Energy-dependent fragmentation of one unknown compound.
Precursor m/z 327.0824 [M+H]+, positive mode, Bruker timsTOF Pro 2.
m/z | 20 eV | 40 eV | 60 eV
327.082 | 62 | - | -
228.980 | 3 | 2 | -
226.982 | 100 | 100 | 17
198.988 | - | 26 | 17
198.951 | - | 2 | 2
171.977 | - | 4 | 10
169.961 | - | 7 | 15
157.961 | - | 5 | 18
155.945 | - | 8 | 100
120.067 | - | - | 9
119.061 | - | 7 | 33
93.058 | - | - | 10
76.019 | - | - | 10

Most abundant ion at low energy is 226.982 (C8H8BrN2O+); at high energy it is 155.945 (C5H3BrN+).
FRAGMENTS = 226.982 C8H8BrN2O+; 198.988 C7H8BrN2+; 169.961 C6H5BrN+; 157.961 C5H5BrN+; 155.945 C5H3BrN+; 119.061 C7H7N2+
FORMULA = C13H19BrN4O
SMILES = CN(C)c1ncc(Br)cc1C(=O)N1CCC(CN)C1
